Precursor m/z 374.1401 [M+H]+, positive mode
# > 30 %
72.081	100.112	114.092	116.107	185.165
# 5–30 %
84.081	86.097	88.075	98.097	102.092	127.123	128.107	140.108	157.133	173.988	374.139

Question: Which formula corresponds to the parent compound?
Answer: C17H25Cl2N3O2
Question: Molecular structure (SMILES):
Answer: CC(CO)N1CCCN(C(C)C(=O)Nc2cccc(Cl)c2Cl)CC1
Question: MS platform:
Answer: Bruker timsTOF Pro 2
Question: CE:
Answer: 40 eV
Question: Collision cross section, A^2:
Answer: 185.1
